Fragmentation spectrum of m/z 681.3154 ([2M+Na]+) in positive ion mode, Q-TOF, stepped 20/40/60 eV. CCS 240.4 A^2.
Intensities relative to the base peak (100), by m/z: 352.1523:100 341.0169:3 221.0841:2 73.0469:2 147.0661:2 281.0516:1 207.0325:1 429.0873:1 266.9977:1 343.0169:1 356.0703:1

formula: C19H23NO4
smiles: c1(C2COCCN2C(=O)CCc2ccc(OC)cc2)ccc(C)o1
